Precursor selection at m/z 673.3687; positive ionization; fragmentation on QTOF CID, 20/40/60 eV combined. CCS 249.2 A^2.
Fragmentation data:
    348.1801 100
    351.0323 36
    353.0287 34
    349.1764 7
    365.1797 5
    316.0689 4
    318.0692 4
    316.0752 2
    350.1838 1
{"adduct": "[2M+Na]+", "formula": "C18H23N5O", "fragments": "348.1801 C18H23N5NaO+"}
